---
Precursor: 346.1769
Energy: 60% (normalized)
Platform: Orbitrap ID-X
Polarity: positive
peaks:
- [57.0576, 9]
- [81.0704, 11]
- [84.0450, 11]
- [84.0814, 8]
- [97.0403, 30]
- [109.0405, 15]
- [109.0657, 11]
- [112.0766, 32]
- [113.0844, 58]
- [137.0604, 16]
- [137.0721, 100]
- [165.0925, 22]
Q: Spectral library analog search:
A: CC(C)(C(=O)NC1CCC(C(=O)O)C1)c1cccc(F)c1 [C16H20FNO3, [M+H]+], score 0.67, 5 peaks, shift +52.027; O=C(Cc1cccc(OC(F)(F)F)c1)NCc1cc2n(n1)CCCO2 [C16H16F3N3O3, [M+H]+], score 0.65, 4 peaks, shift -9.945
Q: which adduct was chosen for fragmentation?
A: [M+H]+
Q: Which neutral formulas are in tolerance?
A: C11H23N9O2S (+0.2 ppm), C18H23N3O4 (+2.2 ppm), C16H25F2N3OS (+2.8 ppm), C15H27ClF3NO2 (+4.0 ppm), C10H27N5O6S (+4.1 ppm); 25 CHNOPSFCl formulas within 5 ppm
Q: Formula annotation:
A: C18H23N3O4
Q: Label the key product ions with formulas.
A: 165.0925 C10H13O2+, 137.0721 C7H9N2O+, 137.0604 C8H9O2+, 113.0844 C6H11NO+, 112.0766 C6H10NO+, 109.0657 C7H9O+, 109.0405 C5H5N2O+, 97.0403 C4H5N2O+
Q: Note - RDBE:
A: 9
Q: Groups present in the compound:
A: amide, benzene ring
Q: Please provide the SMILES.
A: CC(Oc1ccc(OCC)cc1)C(=O)NCCCn1ncccc1=O
